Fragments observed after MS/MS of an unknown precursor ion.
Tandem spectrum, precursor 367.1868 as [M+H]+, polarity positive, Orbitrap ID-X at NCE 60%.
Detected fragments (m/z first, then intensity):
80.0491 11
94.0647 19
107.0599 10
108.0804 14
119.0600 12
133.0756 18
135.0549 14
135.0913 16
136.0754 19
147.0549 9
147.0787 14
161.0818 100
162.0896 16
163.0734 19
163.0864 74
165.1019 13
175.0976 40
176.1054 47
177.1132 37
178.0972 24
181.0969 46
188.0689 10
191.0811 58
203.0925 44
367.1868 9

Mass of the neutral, [M+H]+ basis: 367.1868 - 1.0073 = 366.1795 Da
32 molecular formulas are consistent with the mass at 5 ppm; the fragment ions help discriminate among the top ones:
C14H23ClN10 -0.1 ppm, 79%
C14H22F4N6O +1.1 ppm, 57%
C19H22N6O2 -2.5 ppm, 100%
C10H24FN10O2P -2.8 ppm, 84%
C17H21F3N6 +4.2 ppm, 52%
Assigned: C19H22N6O2; ppm error -2.5; rings + double bonds 12.
Candidate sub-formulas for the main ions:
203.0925 C10H11N4O+, loss of C9H12N2O
191.0811 C10H11N2O2+, loss of C9H12N4
177.1132 C9H13N4+, loss of C10H10N2O2
176.1054 C9H12N4+, loss of C10H11N2O2
175.0976 C9H11N4+, loss of C10H12N2O2
163.0864 C9H11N2O+, loss of C10H12N4O
161.0818 C8H9N4+, loss of C11H14N2O2
Annotation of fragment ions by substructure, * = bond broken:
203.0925 *C(=O)Nc1ccc2nc(N(C)C)[nH]c2c1
191.0811 *C(=O)c1cncc(N2CCOCC2)c1
177.1132 *Nc1ccc2nc(N(C)C)[nH]c2c1
176.1054 *Nc1ccc2nc(N(C)C)[nH]c2c1
Candidate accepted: CN(C)c1nc2ccc(NC(=O)c3cncc(N4CCOCC4)c3)cc2[nH]1, C19H22N6O2.
